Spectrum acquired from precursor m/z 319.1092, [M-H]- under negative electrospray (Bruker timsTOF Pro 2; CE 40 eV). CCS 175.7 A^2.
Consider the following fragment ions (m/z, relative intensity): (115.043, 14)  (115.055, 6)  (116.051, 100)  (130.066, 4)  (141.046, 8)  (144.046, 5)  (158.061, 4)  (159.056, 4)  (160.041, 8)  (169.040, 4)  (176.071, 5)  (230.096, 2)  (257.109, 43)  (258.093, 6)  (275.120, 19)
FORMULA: C19H16N2O3
SMILES: c12ccccc1CC(C(=O)O)N(C(=O)c1cccc3cc[nH]c13)C2
